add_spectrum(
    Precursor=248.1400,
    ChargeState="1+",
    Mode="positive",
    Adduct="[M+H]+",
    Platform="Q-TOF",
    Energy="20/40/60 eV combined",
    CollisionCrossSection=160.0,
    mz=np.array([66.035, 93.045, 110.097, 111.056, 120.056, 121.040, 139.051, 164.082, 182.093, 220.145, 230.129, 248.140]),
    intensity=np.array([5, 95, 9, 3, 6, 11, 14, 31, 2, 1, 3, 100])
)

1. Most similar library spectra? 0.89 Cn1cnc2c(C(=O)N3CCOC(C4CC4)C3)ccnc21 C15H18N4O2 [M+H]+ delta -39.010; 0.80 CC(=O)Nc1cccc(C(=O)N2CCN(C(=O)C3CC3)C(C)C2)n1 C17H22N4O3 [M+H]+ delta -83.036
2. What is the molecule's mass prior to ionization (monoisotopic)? 247.1321
3. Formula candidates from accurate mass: C13H17N3O2 (+2.6 ppm), C11H22NO3P (-4.1 ppm), C8H17F4N3O (+7.9 ppm); 6 CHNOPSFCl formulas within 10 ppm
4. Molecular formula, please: C13H17N3O2
5. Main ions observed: 164.082 C8H10N3O+; 121.040 C6H5N2O+; 120.056 C6H6N3+; 110.097 C7H12N+; 93.045 C5H5N2+; 66.035 C4H4N+
6. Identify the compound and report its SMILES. N1(C(=O)c2cc(N)ccn2)CCOC2CCCC21
7. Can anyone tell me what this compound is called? rac-2-[(4aR,7aS)-octahydrocyclopenta[b][1,4]oxazine-4-carbonyl]pyridin-4-amine
